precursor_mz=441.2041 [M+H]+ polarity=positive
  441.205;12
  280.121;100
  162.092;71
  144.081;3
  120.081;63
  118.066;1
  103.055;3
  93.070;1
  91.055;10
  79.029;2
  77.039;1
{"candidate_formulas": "C14H26F6N6O3 (-0.5 ppm), C25H24N6O2 (+1.7 ppm), C17H28F4N6OS (-3.0 ppm), C13H30ClN10O3P (+9.0 ppm), C14H32F3N4O6P (-9.8 ppm); 164 CHNOPSFCl formulas within 10 ppm", "formula": "C25H24N6O2", "smiles": "CC(=O)Nc1cccc(C(C)N(Cc2ccccc2)C(=O)c2ccc(-n3ccnc3)nn2)c1", "name": "N-benzyl-N-[1-(3-acetamidophenyl)ethyl]-6-(1H-imidazol-1-yl)pyridazine-3-carboxamide", "instrument": "Bruker timsTOF Pro 2", "collision_energy": "20/40/60 eV combined", "ccs": "206.1"}
